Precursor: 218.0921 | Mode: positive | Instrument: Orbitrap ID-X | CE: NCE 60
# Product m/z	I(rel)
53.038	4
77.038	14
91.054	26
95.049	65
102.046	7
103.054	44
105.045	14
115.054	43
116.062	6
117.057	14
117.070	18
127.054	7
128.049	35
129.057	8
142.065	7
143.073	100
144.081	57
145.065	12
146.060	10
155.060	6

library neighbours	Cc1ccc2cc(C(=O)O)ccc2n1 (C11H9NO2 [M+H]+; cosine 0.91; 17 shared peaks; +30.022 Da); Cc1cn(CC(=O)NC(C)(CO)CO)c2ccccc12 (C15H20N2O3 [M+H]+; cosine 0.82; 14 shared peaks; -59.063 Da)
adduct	[M+H]+
formula	C11H11N3O2
fragments	155.060 C10H7N2+; 77.038 C6H5+
diagnostic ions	77.038 = phenyl
smiles	Cc1c(CC(=O)O)nnn1-c1ccccc1
